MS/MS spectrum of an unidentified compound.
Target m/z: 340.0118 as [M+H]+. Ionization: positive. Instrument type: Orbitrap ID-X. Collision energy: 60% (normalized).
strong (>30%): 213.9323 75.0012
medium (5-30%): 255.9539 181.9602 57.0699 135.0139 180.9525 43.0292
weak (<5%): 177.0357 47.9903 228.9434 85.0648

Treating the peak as [M+H]+ leaves a neutral of 340.0118 - 1.0073 = 339.0045 Da.
Allowing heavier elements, C13H14BrN3OS fits at +1.3 ppm (RDBE 8).
Interpretation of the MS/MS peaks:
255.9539 C8H7BrN3S+, loss of C5H8O
57.0699 C4H9+, loss of C9H6BrN3OS; butyl cation
Fragment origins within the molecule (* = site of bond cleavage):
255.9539 *Nc1nc(-c2ccc(Br)cc2)ns1
57.0699 *CC(C)C
Identified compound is N-[3-(4-bromophenyl)-1,2,4-thiadiazol-5-yl]-3-methylbutanamide; C13H14BrN3OS; CC(C)CC(=O)Nc1nc(-c2ccc(Br)cc2)ns1
